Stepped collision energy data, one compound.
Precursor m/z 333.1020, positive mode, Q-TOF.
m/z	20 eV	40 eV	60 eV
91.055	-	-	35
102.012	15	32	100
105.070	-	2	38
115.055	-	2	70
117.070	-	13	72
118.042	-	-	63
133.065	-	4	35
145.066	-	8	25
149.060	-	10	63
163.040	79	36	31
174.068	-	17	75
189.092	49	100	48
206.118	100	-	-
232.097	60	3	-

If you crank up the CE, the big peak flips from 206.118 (C12H16NO2+) to 102.012 (C2H4N3S+).
1. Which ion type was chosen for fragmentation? [M+H]+
2. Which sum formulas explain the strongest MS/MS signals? 232.097 C13H14NO3+, 206.118 C12H16NO2+, 189.092 C12H13O2+, 149.060 C9H9O2+, 145.066 C10H9O+, 133.065 C9H9O+, 117.070 C9H9+, 115.055 C9H7+
3. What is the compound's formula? C15H16N4O3S
4. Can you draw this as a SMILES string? O=C(Nc1nncs1)N1CCCC1c1ccc2c(c1)OCCO2
